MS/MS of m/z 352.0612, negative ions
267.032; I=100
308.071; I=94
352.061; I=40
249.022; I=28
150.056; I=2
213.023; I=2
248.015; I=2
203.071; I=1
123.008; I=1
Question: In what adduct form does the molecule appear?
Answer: [M-H]-
Question: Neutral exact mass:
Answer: 353.0682
Question: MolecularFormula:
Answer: C14H15N3O6S
Question: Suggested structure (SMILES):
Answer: Cn1ncc(NS(=O)(=O)c2cccc3c2OCCCO3)c1C(=O)O
Question: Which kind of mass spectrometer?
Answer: Bruker timsTOF Pro 2
Question: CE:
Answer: 20 eV
Question: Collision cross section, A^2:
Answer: 170.0
